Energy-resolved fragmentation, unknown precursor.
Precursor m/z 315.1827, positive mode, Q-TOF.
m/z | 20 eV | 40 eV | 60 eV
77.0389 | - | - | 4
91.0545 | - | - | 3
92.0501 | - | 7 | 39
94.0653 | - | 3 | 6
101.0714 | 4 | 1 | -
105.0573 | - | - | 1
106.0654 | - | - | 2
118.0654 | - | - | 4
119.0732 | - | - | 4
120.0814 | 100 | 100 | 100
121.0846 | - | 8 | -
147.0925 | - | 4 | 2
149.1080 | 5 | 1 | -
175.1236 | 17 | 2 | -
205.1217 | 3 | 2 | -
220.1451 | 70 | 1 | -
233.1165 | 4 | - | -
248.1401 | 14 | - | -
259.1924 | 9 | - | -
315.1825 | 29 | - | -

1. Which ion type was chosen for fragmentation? [M+H]+
2. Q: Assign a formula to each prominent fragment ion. 175.1236 C11H15N2+; 120.0814 C8H10N+; 92.0501 C6H6N+
3. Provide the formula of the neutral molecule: C17H22N4O2
4. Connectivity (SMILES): O(Cc1nc(C2CC2)no1)C1CN(C(C)c2cc(C)ccn2)C1
